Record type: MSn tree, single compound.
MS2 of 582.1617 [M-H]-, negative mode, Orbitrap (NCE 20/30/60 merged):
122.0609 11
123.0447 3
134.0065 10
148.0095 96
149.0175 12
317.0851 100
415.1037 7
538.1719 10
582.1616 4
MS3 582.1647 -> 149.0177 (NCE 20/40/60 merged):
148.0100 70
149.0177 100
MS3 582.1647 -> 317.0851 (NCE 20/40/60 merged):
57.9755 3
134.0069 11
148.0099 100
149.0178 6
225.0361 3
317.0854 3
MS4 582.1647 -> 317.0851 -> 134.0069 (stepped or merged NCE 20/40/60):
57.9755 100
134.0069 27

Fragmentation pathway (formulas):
C31H28N5O3S2- -(C24H23N3O3S)-> C7H5N2S-
{"formula": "C31H29N5O3S2", "class": "Benzenoids > Tetralins", "smiles": "NCc1ccc(OCCCc2sc(-c3ccc4c(c3)C(=NNc3nc5ccccc5s3)CCC4)nc2C(=O)O)cc1"}
